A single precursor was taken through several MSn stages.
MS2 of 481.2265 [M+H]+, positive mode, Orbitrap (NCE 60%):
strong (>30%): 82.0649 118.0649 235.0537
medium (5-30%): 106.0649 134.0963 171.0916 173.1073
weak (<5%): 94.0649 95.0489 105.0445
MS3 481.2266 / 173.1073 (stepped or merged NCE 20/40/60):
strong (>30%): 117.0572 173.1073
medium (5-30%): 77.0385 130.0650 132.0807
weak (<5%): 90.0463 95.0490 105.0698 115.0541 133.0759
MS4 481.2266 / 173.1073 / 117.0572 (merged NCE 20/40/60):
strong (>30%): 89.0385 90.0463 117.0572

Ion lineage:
C26H33N4O3S+, minus C15H20N2O3S gives C11H13N2+, minus C3H6N gives C8H7N+
Question: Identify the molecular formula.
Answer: C26H32N4O3S
Question: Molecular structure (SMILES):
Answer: Cc1cc(C)c(NC(=O)C2CCN(S(=O)(=O)c3c(C)nn(-c4ccccc4)c3C)CC2)c(C)c1
Question: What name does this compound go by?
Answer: 1-[(3,5-DIMETHYL-1-PHENYL-1H-PYRAZOL-4-YL)SULFONYL]-N-(2,4,6-TRIMETHYLPHENYL)PIPERIDINE-4-CARBOXAMIDE
